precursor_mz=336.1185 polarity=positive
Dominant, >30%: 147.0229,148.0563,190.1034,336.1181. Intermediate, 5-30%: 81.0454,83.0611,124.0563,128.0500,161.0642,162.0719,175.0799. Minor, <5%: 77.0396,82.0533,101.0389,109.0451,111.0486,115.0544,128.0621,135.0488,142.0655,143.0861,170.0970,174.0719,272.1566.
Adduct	[M+H]+
Neutral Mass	335.1104
Formula	C16H18FN3O2S
Diagnostic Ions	109.0451 = fluorobenzyl
Smiles	Cn1nccc1S(=O)(=O)N1CC2(CCCC2)c2cccc(F)c21
Instrument	Bruker timsTOF Pro 2
Collision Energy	stepped 20/40/60 eV
Ccs	175.1
